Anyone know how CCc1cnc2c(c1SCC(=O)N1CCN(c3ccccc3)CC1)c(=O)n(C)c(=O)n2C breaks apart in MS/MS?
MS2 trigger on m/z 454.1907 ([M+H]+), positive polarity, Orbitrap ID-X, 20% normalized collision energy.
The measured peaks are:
mass_to_charge=163.1227, i=31, label=C10H15N2+ | mass_to_charge=250.0643, i=32, label=C11H12N3O2S+ | mass_to_charge=264.0799, i=98, label=C12H14N3O2S+ | mass_to_charge=292.0750, i=100, label=C13H14N3O3S+ | mass_to_charge=454.1897, i=71, label=C23H28N5O3S+
